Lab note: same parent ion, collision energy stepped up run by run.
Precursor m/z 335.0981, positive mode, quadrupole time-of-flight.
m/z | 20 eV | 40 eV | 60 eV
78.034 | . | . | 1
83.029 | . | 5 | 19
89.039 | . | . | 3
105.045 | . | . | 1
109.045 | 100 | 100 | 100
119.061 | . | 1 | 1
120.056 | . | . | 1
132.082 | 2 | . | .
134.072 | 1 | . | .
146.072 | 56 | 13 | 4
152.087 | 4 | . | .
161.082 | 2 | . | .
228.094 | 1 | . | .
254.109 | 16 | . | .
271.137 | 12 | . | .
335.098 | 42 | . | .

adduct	[M+H]+
formula	C15H15FN4O2S
smiles	N#Cc1cccnc1NCCNS(=O)(=O)Cc1ccccc1F
